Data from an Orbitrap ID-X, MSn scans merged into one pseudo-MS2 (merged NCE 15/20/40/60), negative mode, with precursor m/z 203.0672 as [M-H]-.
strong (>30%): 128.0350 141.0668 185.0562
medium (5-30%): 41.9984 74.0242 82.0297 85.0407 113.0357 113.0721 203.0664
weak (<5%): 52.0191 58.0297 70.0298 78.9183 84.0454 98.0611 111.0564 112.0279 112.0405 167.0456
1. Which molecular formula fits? C7H12N2O5
2. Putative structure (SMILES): NC(CCC(=O)NCC(=O)O)C(=O)O
3. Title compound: gamma-Glu-Gly
